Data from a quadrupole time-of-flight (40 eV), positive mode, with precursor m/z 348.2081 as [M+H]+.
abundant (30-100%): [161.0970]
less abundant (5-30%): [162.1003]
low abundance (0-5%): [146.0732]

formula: C22H25N3O
fragments: 161.0970 C11H13O+
rdbe: 12
groups: amide, benzene ring, imidazole
smiles: CC(C)(C)c1ccc(C(=O)NCc2ccc(Cn3ccnc3)cc2)cc1
name: 4-tert-butyl-N-({4-[(1H-imidazol-1-yl)methyl]phenyl}methyl)benzamide
